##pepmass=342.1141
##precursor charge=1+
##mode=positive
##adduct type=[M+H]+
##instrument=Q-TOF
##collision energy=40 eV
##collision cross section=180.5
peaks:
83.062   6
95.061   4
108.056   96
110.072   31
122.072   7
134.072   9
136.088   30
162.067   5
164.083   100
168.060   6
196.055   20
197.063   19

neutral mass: 341.1059
precursor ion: C15H16N7OS+
fragments: 164.083 C8H10N3O+; 110.072 C5H8N3+; 108.056 C5H6N3+
formula: C15H15N7OS
rdbe: 12
groups: lactam, thioether, benzene ring, pyrazole
smiles: Cn1cc(N2CCC(Sc3nnnn3-c3ccccc3)C2=O)cn1
